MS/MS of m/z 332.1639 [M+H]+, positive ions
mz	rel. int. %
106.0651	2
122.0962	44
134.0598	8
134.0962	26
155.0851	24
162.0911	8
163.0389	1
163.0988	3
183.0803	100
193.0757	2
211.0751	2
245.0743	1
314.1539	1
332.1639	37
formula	C22H21NO2
precursor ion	C22H22NO2+
fragments	183.0803 C13H11O+, 134.0962 C9H12N+, 122.0962 C8H12N+
smiles	CCc1ccc(NC(=O)COc2ccccc2-c2ccccc2)cc1
instrument	Orbitrap ID-X
collision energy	NCE 20%
